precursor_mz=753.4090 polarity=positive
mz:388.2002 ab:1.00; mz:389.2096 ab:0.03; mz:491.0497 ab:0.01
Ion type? [2M+Na]+. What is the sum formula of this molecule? C22H27N3O2. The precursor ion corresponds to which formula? C44H54N6NaO4+. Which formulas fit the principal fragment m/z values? 388.2002 C22H27N3NaO2+. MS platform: Bruker timsTOF Pro 2. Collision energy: 40 eV. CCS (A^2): 276.1.
